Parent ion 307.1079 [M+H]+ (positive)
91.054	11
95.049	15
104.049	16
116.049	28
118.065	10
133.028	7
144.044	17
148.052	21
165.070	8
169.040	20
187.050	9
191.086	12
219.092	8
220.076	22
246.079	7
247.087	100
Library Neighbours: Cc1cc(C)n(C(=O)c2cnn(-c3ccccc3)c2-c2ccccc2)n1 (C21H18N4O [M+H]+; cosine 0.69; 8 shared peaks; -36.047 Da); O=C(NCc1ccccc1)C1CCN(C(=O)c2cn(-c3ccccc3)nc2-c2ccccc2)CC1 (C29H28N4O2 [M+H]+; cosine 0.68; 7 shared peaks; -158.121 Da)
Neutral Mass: 306.1004
Formula: C18H14N2O3
Fragments: 247.087 C16H11N2O+, 246.079 C16H10N2O+, 219.092 C15H11N2+, 187.050 C10H7N2O2+, 169.040 C10H5N2O+
Rdbe: 13
Smiles: COC(=O)Cn1nc(-c2ccccc2)c2oc3ccccc3c21
Instrument: Orbitrap ID-X
Collision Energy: NCE 60%
